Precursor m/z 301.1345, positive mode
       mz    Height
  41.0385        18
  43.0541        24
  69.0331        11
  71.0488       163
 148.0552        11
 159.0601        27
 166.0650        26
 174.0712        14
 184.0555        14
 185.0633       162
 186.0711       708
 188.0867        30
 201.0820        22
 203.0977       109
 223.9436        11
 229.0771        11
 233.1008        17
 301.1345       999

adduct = [M+H]+
formula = C17H17FN2O2
smiles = C1CCOC1C(=O)NCc1cccnc1-c1ccc(F)cc1
name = N-{[2-(4-FLUOROPHENYL)PYRIDIN-3-YL]METHYL}OXOLANE-2-CARBOXAMIDE
instrument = Orbitrap ID-X
collision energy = stepped or merged NCE 20/45/60
